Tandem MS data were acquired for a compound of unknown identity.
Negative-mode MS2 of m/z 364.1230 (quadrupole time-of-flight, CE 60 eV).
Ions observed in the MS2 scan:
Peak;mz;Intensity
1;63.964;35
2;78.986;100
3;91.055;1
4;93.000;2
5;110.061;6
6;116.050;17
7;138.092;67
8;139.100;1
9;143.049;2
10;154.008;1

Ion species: [M-H]-. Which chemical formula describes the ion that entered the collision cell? C18H22NO5S-. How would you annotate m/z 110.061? C6H8NO-. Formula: C18H23NO5S. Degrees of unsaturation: 8. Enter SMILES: CS(=O)(=O)Cc1ccccc1CNC(=O)C1(C(=O)O)CC2(CCC2)C1.
